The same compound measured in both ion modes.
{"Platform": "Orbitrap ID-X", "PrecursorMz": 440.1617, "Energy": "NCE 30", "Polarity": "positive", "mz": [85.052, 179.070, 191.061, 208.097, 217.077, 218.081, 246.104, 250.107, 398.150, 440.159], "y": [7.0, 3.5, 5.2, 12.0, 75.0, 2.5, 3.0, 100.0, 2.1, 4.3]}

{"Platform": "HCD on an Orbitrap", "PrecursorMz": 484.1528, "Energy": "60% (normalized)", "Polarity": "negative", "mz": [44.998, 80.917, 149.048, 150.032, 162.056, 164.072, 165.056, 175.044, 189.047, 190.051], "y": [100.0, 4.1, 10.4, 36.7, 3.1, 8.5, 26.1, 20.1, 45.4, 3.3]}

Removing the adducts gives 439.1544 from 440.1617 as [M+H]+; 439.1546 from 484.1528 as [M+HCOO]-.
What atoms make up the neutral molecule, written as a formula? C23H22FN3O5
Which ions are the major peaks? from the [M+H]+ precursor, 250.107 C13H16NO4+, 217.077 C12H10FN2O+, 208.097 C11H14NO3+, 191.061 C10H8FN2O+, 85.052 C4H7NO+
Any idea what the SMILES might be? c1cc(C(C)=O)cc(OC)c1OCC(=O)NCCn1nc(-c2ccc(F)cc2)ccc1=O
